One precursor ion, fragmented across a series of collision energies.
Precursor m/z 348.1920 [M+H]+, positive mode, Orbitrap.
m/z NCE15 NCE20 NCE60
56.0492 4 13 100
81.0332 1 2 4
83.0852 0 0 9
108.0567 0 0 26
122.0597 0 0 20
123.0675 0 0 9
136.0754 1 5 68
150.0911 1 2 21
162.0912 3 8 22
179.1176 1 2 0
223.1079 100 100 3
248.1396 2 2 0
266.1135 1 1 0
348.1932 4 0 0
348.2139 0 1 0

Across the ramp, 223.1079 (C11H15N2O3+) is the base peak at the low end and 56.0492 (C3H6N+) at the high end.
FORMULA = C18H25N3O4
SMILES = COc1ccc(N2CC(CNC(=O)NC3CCCCC3)OC2=O)cc1
